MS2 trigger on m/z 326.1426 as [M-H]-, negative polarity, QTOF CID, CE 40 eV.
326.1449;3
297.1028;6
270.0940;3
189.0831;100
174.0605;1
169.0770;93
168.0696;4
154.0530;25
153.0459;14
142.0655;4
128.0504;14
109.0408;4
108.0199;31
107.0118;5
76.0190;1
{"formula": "C17H18FN5O", "smiles": "CCn1cc(NC(=O)c2ccc(-n3nc(C)cc3C)c(F)c2)cn1", "name": "4-(3,5-dimethyl-1H-pyrazol-1-yl)-N-(1-ethyl-1H-pyrazol-4-yl)-3-fluorobenzamide"}
